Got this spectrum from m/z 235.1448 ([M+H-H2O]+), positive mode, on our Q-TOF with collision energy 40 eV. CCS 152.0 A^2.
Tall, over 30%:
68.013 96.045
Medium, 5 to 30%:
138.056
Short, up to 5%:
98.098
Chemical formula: C13H20N2O3
Connectivity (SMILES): CCc1noc(C)c1C(=O)N(C)CC1(CO)CC1
